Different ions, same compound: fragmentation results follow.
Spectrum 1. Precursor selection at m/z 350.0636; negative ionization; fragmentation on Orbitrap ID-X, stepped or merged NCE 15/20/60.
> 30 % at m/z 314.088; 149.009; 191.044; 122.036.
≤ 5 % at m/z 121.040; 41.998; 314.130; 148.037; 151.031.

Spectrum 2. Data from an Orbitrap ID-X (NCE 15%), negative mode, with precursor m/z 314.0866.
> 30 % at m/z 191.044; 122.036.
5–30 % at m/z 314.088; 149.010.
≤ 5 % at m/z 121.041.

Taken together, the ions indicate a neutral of 315.0942 from 350.0636 as [M+Cl]-, 315.0939 from 314.0866 as [M-H]-.
Neutral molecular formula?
C12H12F3N5O2
What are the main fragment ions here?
from the [M-H]- precursor, 191.044 C7H6F3N2O-; 122.036 C5H4N3O-
Top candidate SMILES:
Cc1cc(NC(=O)C(C)n2nc(C(F)(F)F)ccc2=O)n[nH]1
